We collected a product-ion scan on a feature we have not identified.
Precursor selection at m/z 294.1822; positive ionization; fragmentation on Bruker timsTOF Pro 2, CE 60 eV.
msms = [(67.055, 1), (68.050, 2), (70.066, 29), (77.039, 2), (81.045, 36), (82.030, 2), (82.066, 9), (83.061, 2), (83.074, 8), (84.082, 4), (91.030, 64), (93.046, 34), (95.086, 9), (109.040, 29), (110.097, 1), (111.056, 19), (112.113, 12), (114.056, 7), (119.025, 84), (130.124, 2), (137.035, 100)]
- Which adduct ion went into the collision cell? [M+H]+
- Precursor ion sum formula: C15H24N3O3+
- How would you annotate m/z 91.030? C5H3N2+
- Characteristic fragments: 70.066 = pyrrolinium (proline/pyrrolidine immonium)
- Deduce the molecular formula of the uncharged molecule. C15H23N3O3
- Canonical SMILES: CCOc1ncccc1NC(=O)N1CCCC1CC(C)O
